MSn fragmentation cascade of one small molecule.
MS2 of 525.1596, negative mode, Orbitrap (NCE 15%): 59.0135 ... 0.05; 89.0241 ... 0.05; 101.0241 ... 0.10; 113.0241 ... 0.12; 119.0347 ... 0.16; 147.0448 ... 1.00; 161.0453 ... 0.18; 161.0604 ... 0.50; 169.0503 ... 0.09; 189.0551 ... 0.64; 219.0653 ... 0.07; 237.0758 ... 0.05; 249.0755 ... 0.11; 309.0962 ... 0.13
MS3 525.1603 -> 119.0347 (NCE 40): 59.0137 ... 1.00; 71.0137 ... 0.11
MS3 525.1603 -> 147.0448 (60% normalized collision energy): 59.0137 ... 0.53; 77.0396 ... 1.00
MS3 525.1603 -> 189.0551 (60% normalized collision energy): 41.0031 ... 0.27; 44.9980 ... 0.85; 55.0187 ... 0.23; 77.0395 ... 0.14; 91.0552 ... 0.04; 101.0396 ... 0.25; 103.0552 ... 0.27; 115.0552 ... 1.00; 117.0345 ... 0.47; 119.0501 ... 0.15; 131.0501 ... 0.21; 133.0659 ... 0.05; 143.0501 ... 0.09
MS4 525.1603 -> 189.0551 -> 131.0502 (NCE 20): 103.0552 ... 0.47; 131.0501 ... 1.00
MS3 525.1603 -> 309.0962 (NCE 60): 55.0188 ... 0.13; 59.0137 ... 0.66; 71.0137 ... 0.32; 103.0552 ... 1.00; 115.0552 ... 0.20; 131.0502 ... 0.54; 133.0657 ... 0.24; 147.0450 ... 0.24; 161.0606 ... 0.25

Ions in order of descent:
C24H29O13- -(C20H22O9)-> C4H7O4-
C24H29O13- -(C15H22O11)-> C9H7O2-
C24H29O13- -(C13H20O10)-> C11H9O3- -(C2H2O2)-> C9H7O-
C24H29O13- -(C9H12O6)-> C15H17O7-
Q: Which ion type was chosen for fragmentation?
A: [M+HCOO]-
Q: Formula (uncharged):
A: C23H28O11
Q: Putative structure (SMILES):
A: C1(OC2OC(COC(=O)C=Cc3ccccc3)C(O)C(O)C2O)CC(C(=O)OC)=CC(O)C1O
